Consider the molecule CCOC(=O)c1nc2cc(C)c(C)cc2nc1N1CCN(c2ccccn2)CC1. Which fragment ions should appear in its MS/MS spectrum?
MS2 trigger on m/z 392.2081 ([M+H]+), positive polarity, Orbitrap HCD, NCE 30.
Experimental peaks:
#m/z|Intensity|Ion
119.060|11|C7H7N2+
121.076|100|C7H9N2+
147.092|6|C9H11N2+
200.118|15|C12H14N3+
226.098|4|C13H12N3O+
228.113|6|C13H14N3O+
240.113|11|C14H14N3O+
252.113|22|C15H14N3O+
272.139|55|C15H18N3O2+
328.155|16|C20H18N5+
346.166|53|C20H20N5O+
392.208|22|C22H26N5O2+
